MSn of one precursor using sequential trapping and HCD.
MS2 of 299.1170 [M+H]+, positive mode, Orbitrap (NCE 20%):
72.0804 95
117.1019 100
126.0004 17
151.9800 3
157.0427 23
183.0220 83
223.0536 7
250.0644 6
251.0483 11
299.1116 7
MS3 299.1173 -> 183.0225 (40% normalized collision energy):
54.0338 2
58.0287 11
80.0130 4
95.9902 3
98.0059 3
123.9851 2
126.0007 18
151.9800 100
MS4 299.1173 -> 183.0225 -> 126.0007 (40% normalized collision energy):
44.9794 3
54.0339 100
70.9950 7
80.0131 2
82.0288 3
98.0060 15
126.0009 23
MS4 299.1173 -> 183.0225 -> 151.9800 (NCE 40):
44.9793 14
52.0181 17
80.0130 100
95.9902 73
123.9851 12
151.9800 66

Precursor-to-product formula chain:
C12H19N4O3S+ -(C5H12N2O)-> C7H7N2O2S+ -(C2H3NO)-> C5H4NOS+
C12H19N4O3S+ -(C5H12N2O)-> C7H7N2O2S+ -(CH5N)-> C6H2NO2S+
Neutral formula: C12H18N4O3S. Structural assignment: CNC(=O)c1ccsc1NC(=O)NC(C(N)=O)C(C)C.
